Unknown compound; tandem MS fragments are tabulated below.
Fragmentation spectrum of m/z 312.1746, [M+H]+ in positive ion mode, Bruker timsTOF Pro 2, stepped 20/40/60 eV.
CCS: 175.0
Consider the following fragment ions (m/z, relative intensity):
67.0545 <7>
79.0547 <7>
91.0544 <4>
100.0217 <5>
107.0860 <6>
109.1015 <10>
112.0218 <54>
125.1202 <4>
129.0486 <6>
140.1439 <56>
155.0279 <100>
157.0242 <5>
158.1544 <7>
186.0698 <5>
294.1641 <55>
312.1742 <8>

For [M+H]+ the neutral molecule weighs 312.1746 - 1.0073 = 311.1673.
My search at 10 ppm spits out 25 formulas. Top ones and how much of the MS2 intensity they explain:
C15H25N3O2S +1.8 ppm, 98%
C14H27ClFNO3 +3.1 ppm, 68%
C13H27FNO4P +3.7 ppm, 73%
C10H26ClN7S +4.6 ppm, 58%
C15H25N3O2S accounts for m/z 112.0218 as C5H6NS+, something the runner-up C13H27FNO4P cannot do.
Top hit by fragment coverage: C15H25N3O2S [+1.8 ppm, RDBE 5]
Fragment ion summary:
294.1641 C15H24N3OS+, loss of water (H2O)
158.1544 C9H20NO+, loss of C6H6N2OS
155.0279 C6H7N2OS+, loss of C9H19NO
140.1439 C9H18N+, loss of C6H8N2O2S
112.0218 C5H6NS+, loss of C10H20N2O2
109.1015 C8H13+, loss of C7H13N3O2S
79.0547 C6H7+, loss of C9H19N3O2S
Product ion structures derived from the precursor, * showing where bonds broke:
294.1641 *C1(CN(C)C(=O)NCCc2nccs2)CCCCCC1
158.1544 *N(C)CC1(O)CCCCCC1
155.0279 *C(=O)NCCc1nccs1
140.1439 *N(C)CC1(*)CCCCCC1
Record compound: 1-[(1-hydroxycycloheptyl)methyl]-1-methyl-3-[2-(1,3-thiazol-2-yl)ethyl]urea [C15H25N3O2S] C1CCCC(O)(CN(C)C(=O)NCCc2nccs2)CC1
